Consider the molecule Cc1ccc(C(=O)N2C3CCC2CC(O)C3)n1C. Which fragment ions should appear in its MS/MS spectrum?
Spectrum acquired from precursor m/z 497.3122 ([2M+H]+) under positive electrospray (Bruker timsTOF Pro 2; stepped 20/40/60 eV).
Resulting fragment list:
93.0699=0.09 = C7H9+
122.0600=0.08 = C7H8NO+
136.0748=0.02 = C8H10NO+
154.0868=0.08 = C8H12NO2+
249.1601=1.00 = C14H21N2O2+
CCS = 216.6
